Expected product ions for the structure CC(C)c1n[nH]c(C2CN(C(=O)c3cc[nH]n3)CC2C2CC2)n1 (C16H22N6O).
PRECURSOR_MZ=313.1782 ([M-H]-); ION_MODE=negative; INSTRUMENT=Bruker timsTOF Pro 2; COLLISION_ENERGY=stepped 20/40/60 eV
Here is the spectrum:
strong (>30%): 219.161 [C12H19N4-] 313.178 [C16H21N6O-]
medium (5-30%): 160.088 [C9H10N3-] 174.104 [C10H12N3-] 176.119 [C10H14N3-] 190.135 [C11H16N3-]
weak (<5%): 110.036 [C4H4N3O-] 122.036 [C5H4N3O-] 123.080 [C8H11O-] 136.088 [C7H10N3-]
CCS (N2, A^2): 188.0
